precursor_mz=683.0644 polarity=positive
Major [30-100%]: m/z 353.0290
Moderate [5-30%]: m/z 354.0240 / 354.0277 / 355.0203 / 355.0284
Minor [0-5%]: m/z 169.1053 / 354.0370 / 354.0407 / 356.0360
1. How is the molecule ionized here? [2M+Na]+
2. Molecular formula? C14H10ClF3N2O2
3. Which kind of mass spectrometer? Bruker timsTOF Pro 2
4. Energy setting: 20 eV
5. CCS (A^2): 267.0
